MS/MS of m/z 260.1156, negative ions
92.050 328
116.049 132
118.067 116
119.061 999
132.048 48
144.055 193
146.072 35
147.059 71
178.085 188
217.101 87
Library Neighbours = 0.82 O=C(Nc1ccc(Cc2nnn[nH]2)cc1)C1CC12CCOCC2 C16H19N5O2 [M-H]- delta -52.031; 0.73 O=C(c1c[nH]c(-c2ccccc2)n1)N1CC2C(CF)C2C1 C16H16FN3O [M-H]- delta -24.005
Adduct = [M-H]-
Formula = C12H15N5O2
Groups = amide; benzene ring
Smiles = CCOCC(=O)Nc1ccc(Cc2nnn[nH]2)cc1
Instrument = Bruker timsTOF Pro 2
Collision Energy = 40 eV
Ccs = 173.6
